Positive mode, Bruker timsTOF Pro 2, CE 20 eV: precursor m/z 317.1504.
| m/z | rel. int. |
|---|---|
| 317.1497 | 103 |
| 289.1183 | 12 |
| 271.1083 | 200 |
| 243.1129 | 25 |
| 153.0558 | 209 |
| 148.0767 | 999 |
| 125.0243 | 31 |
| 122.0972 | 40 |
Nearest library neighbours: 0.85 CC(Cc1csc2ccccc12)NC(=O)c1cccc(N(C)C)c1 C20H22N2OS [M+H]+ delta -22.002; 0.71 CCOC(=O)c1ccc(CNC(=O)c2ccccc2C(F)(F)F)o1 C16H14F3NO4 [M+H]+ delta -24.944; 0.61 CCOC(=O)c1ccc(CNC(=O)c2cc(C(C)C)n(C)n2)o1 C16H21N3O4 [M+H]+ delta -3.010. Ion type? [M+H]+. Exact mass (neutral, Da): 316.1423. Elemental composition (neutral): C17H20N2O4. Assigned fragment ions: 271.1083 C15H15N2O3+, 153.0558 C8H9O3+, 148.0767 C9H10NO+, 125.0243 C6H5O3+, 122.0972 C8H12N+. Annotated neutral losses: C2H6O (ethanol) to 271.1083. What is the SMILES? CCOC(=O)c1ccc(CNC(=O)c2ccc(N(C)C)cc2)o1. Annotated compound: ethyl 5-({[4-(dimethylamino)phenyl]formamido}methyl)furan-2-carboxylate.
